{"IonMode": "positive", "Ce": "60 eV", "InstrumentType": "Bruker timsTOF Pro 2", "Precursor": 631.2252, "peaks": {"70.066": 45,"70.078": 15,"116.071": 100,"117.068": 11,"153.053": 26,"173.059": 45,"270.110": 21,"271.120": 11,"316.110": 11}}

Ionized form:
[2M+H]+
Calculate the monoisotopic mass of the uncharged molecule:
315.1082
Q: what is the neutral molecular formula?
C15H16F3NO3
Determine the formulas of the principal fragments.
270.110 C14H15F3NO+, 116.071 C5H10NO2+, 70.066 C4H8N+
Do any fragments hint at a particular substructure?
70.066 = pyrrolinium (proline/pyrrolidine immonium)
Structure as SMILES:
O=C(O)C1CCCN1C(=O)CCc1ccc(C(F)(F)F)cc1
Common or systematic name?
(2R)-1-{3-[4-(trifluoromethyl)phenyl]propanoyl}pyrrolidine-2-carboxylic acid
